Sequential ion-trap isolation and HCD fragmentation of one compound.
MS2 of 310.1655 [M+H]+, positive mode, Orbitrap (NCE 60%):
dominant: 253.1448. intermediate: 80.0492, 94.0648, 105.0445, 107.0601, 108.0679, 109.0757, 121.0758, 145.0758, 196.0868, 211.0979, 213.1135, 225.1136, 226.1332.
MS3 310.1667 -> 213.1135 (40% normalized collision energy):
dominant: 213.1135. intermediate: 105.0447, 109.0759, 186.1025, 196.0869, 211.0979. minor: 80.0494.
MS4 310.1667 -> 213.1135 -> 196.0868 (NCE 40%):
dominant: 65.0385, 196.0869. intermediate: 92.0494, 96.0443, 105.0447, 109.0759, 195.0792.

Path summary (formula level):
C17H20N5O+ -(C5H7NO)-> C12H13N4+ -(H3N)-> C12H10N3+
FORMULA	C17H19N5O
SMILES	CC1=NOC(CNc2nc(-c3cccnc3)nc3c2CCC3)C1
